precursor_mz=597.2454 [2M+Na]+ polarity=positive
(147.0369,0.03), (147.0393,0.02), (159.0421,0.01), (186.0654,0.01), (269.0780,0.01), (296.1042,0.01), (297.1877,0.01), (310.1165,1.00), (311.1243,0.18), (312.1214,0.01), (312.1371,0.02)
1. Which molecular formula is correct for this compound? C15H17N3O3
2. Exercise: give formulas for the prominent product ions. 310.1165 C15H17N3NaO3+
3. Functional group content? amide, methoxy, benzene ring, pyrazole
4. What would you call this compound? 2-[2-methoxy-4-(prop-2-en-1-yl)phenoxy]-N-(1H-pyrazol-3-yl)acetamide
5. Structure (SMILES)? C=CCc1ccc(OCC(=O)Nc2cc[nH]n2)c(OC)c1
6. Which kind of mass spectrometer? Bruker timsTOF Pro 2
7. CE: 40 eV
8. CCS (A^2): 262.1
